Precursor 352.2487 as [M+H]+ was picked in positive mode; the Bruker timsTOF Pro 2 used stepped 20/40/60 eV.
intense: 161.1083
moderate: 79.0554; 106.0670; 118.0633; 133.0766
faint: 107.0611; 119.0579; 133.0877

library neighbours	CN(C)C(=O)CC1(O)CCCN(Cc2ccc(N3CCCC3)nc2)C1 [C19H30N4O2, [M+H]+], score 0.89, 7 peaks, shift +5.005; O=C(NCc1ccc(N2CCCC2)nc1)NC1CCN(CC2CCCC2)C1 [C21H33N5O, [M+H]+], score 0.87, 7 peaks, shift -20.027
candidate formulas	C21H29N5 (-2.5 ppm), C21H34FNS (+5.2 ppm), C18H30FN5O (-5.7 ppm), C20H34ClN3 (-7.7 ppm); 16 CHNOPSFCl formulas within 10 ppm
formula	C21H29N5
fragments	161.1083 C10H13N2+, 133.0877 C9H11N+, 133.0766 C8H9N2+, 106.0670 C7H8N+, 79.0554 C6H7+
smiles	CN1CCC(CNCc2ccc(N3CCCC3)nc2)C1c1cccnc1
name	{[(2R,3S)-1-methyl-2-(pyridin-3-yl)pyrrolidin-3-yl]methyl}({[6-(pyrrolidin-1-yl)pyridin-3-yl]methyl})amine
